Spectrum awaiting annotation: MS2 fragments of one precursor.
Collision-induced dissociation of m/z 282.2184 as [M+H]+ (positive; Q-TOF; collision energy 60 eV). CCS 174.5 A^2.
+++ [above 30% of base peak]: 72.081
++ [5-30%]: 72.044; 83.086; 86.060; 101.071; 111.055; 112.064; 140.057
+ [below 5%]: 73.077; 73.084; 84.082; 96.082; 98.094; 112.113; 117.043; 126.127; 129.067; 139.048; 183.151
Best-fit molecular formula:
C15H27N3O2
Candidate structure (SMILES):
CC(C)C(N)C(=O)N1CCN(CC2CCCC2)C(=O)C1
